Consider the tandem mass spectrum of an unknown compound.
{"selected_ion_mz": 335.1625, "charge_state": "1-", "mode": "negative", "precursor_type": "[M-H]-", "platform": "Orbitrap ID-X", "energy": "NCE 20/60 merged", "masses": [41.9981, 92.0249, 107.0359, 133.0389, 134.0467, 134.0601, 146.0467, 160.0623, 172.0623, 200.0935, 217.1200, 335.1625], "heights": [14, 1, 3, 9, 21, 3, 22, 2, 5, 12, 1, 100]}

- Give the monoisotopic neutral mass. 336.1699
- Molecular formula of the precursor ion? C18H19N6O-
- Can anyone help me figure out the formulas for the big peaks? 200.0935 C10H10N5-, 146.0467 C6H4N5-, 134.0467 C5H4N5-, 133.0389 C5H3N5-, 41.9981 CNO-
- What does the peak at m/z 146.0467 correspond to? C6H4N5-
- From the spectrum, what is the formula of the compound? C18H20N6O
- Unsaturation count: 12
- Proposed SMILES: Cc1ccccc1C(=O)NC1CCN(c2ncnc3nc[nH]c23)CC1
